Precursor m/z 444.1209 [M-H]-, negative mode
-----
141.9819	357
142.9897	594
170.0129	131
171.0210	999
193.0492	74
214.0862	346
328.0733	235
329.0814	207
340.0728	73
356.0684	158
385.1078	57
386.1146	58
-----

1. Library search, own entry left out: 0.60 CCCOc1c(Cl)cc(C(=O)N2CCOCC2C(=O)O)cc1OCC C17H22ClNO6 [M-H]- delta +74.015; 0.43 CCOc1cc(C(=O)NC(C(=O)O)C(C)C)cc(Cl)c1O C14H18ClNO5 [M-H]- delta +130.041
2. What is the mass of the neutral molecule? 445.1292
3. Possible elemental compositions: C15H21FN7O6P (+1.5 ppm), C23H24ClNO6 (-2.3 ppm), C19H26Cl2FN5S (+2.6 ppm); 128 CHNOPSFCl formulas within 5 ppm
4. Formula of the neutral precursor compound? C23H24ClNO6
5. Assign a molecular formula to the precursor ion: C23H23ClNO6-
6. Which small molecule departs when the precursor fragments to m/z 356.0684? C4H8O2
7. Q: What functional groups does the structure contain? carboxylic acid, ketone, benzene ring, aryl chloride
8. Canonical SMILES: C12=C(C(=O)CCC1)C(c1cc(Cl)c(OCC(=O)O)c(OCC)c1)C1=C(CCCC1=O)N2
9. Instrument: Orbitrap ID-X
10. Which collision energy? 45% (normalized)
